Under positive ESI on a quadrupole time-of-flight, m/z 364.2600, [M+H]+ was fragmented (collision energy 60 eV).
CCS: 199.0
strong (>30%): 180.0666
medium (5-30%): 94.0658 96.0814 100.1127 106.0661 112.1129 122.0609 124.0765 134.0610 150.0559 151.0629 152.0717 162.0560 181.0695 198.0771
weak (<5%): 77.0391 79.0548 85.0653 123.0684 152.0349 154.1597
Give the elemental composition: C20H33N3O3
Structure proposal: CC1CCN(C(CNC(=O)c2coc(C3CCOCC3)n2)C(C)C)CC1
